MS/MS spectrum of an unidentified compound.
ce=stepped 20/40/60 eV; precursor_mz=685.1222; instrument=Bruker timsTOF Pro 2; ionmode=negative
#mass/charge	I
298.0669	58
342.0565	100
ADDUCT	[2M-H]-
FORMULA	C15H18ClNO4S
SMILES	O=C(O)c1ccc(S(=O)(=O)N2CC3CCCCC3C2)cc1Cl
